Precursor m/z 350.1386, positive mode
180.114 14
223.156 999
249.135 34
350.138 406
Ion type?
[M+H]+
Monoisotopic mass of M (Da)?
349.1306
Proposed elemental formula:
C16H20ClN5O2
Assigned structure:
Clc1c[nH]c(C(=O)N2CCN(c3nc(C)cc(OCC)n3)CC2)c1
MS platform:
Bruker timsTOF Pro 2
Energy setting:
20 eV
CCS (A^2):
183.8
